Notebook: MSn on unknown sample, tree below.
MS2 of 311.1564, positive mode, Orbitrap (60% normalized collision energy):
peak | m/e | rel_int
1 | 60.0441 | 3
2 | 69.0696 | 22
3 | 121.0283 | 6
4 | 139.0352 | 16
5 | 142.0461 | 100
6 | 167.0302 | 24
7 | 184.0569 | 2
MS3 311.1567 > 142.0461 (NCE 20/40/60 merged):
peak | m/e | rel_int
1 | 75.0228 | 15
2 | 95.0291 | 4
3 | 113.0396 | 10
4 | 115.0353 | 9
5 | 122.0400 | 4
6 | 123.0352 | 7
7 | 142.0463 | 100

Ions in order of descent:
C16H21F2N2O2+ -(C9H15NO2)-> C7H6F2N+
Precursor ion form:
[M+H]+
Proposed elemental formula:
C16H20F2N2O2
Molecule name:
N-cyclopentyl-3-(2,6-difluorophenyl)-3-acetamidopropanamide
Deduced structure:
CC(=O)NC(CC(=O)NC1CCCC1)c1c(F)cccc1F
